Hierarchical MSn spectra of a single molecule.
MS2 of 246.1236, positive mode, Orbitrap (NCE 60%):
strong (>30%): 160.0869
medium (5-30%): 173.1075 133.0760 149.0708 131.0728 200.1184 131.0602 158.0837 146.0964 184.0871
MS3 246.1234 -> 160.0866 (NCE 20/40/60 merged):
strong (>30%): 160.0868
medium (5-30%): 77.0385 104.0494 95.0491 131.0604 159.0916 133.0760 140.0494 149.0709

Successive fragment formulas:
C13H16N3O2+ -(C4H6O2)-> C9H10N3+
{"adduct": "[M+H]+", "formula": "C13H15N3O2", "smiles": "Cc1cc(C)c2c(C3CC3)nn(CC(=O)O)c2n1"}
